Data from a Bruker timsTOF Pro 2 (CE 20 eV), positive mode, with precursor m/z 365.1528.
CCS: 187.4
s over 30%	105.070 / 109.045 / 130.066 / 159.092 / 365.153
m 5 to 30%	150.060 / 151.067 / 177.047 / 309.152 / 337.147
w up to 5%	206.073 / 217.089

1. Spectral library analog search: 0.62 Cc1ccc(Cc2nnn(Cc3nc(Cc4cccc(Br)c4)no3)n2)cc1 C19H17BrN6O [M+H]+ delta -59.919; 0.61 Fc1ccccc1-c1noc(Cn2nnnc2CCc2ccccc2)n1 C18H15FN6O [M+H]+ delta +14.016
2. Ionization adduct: [M+H]+
3. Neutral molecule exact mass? 364.1448
4. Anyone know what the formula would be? C19H17FN6O
5. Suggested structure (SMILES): Cc1ccc(Cc2nnn(Cc3nc(Cc4cccc(F)c4)no3)n2)cc1
